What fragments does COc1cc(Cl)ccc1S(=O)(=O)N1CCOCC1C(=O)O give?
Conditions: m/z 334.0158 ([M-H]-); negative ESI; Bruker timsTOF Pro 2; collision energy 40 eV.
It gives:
MZ 111.001 INT 13, MZ 125.988 INT 54, MZ 140.004 INT 14, MZ 141.011 INT 24, MZ 141.983 INT 100, MZ 150.012 INT 3, MZ 157.007 INT 11, MZ 164.997 INT 2, MZ 189.949 INT 4, MZ 190.958 INT 9, MZ 204.973 INT 33, MZ 205.943 INT 11, MZ 213.974 INT 69, MZ 220.969 INT 19, MZ 246.000 INT 15
Collision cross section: 166.8
